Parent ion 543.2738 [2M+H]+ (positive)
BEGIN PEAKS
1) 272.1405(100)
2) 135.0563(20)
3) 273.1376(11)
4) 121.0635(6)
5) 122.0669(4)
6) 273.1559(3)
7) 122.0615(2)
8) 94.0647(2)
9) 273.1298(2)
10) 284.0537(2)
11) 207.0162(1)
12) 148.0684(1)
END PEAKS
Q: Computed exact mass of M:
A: 271.1321
Q: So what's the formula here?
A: C15H17N3O2
Q: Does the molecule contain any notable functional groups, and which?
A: methoxy, urea, benzene ring, pyridine
Q: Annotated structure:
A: COc1ccc(CNC(=O)NCc2cccnc2)cc1
Q: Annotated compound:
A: 3-[(4-methoxyphenyl)methyl]-1-[(pyridin-3-yl)methyl]urea
Q: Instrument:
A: Bruker timsTOF Pro 2
Q: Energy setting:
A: stepped 20/40/60 eV
